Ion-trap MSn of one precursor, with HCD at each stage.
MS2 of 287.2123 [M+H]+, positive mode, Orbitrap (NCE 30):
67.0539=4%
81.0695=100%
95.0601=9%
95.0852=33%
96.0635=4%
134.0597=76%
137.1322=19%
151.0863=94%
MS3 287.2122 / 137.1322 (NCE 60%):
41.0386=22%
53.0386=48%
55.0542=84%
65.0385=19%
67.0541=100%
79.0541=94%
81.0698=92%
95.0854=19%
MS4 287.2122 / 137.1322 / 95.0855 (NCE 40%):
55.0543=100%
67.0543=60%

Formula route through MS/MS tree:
C18H27N2O+, minus C8H10N2O gives C10H17+, minus C3H6 gives C7H11+
Top-ranked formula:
C18H26N2O
Resolved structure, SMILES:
O=C(N)c1ccc(CNC2CCCCC23CCCC3)cc1
